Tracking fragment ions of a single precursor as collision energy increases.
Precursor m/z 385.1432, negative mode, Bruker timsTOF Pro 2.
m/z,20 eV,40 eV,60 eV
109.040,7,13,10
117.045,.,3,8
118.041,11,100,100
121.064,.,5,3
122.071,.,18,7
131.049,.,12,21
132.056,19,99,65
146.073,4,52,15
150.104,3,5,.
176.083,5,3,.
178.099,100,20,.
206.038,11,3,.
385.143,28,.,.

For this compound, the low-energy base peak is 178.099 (C9H12N3O-) and the high-energy base peak is 118.041 (C6H4N3-).
{"adduct": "[M-H]-", "fragments": "206.038 C11H9ClNO-; 178.099 C9H12N3O-; 146.073 C8H8N3-; 132.056 C7H6N3-; 122.071 C6H8N3-; 118.041 C6H4N3-; 109.040 C5H5N2O-", "formula": "C20H23ClN4O2", "smiles": "O=C(Nc1cccnc1N1CCOCC1)NC(c1ccc(Cl)cc1)C1CC1", "name": "3-[(4-chlorophenyl)(cyclopropyl)methyl]-1-[2-(morpholin-4-yl)pyridin-3-yl]urea"}
